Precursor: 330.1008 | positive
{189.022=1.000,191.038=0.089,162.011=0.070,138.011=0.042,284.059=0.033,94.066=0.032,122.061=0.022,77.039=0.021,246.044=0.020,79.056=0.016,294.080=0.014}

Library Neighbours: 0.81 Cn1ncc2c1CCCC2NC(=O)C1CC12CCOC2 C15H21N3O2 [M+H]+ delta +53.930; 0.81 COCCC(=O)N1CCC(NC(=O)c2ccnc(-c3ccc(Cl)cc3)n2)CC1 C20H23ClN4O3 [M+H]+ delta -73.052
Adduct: [M+H]+
Formula: C17H16ClN3O2
Precursor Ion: C17H17ClN3O2+
Fragments: 284.059 C15H11ClN3O+, 191.038 C10H8ClN2+, 189.022 C10H6ClN2+, 94.066 C6H8N+
Diagnostic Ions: 77.039 = phenyl
Smiles: O=C(c1ccnc(-c2ccc(Cl)cc2)n1)N1CC(O)C2(CC2)C1
Instrument: Bruker timsTOF Pro 2
Collision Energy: 40 eV
Ccs: 179.8
